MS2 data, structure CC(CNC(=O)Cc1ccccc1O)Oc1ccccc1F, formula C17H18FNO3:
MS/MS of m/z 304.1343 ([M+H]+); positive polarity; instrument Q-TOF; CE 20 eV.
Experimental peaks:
107.0497 (335), 135.0452 (39), 170.0984 (999), 192.1025 (984), 304.1346 (232)
